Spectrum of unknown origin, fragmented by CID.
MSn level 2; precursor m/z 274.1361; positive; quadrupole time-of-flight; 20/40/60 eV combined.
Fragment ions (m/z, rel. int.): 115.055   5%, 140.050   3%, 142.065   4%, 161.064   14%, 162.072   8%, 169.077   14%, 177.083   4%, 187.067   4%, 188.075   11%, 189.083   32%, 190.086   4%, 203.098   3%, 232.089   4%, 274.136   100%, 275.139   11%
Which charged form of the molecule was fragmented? [M+H]+
So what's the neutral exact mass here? 273.1277
Deduce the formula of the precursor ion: C15H17FN3O+
Interpreted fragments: 232.089 C12H11FN3O+; 189.083 C11H10FN2+; 188.075 C11H9FN2+; 187.067 C11H8FN2+; 177.083 C10H10FN2+; 162.072 C10H9FN+; 161.064 C10H8FN+; 142.065 C10H8N+
Peak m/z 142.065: C10H8N+
Mass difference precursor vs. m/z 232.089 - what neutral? C3H6
Predicted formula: C15H16FN3O
Unsaturation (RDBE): 9
List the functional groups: lactam, aniline nitrogen, benzene ring, pyridine, piperazine, aryl fluoride
Q: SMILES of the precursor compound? Cc1cc(N2CC(=O)NC(C)C2)c2cccc(F)c2n1
